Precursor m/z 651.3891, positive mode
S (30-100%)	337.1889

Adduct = [2M+Na]+
Formula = C19H26N2O2
Fragments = 337.1889 C19H26N2NaO2+
Instrument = Bruker timsTOF Pro 2
Collision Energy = stepped 20/40/60 eV
Ccs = 260.8
